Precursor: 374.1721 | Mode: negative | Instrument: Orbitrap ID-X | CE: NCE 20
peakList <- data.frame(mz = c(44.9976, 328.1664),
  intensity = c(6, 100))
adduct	[M+HCOO]-
neutral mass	329.1739
candidate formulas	C18H23N3O3 (-0.1 ppm), C14H27F3NO2P (+2.3 ppm), C15H24FN3O4 (-3.6 ppm); 16 CHNOPSFCl formulas within 5 ppm
formula	C18H23N3O3
precursor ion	C19H24N3O5-
fragments	328.1664 C18H22N3O3-
smiles	COc1cc2c(cc1OC)C(NC(=O)c1cc(C(C)C)[nH]n1)CC2
